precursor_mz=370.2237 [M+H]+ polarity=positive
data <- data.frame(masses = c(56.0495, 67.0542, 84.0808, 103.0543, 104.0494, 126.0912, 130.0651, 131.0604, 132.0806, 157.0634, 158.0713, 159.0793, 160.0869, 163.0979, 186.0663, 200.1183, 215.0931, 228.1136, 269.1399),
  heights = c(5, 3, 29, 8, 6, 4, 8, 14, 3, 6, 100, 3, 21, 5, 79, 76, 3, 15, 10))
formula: C20H27N5O2
fragments: 200.1183 C12H14N3+, 186.0663 C10H8N3O+, 158.0713 C9H8N3+
smiles: CC(=O)NC1CCCN(C(=O)c2cc(C3CC3)nc3c2cnn3C(C)C)C1
instrument: Orbitrap ID-X
collision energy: NCE 60
